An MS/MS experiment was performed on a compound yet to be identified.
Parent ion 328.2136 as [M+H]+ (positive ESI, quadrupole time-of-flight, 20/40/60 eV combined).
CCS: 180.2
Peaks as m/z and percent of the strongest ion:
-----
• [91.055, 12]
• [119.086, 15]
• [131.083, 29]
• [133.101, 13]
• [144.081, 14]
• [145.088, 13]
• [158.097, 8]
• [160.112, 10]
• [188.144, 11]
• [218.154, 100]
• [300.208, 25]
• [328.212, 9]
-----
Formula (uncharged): C18H25N5O. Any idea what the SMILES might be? Cc1ccc(C)c(C2CN(Cc3nnnn3C3CC3)C(C)CO2)c1.
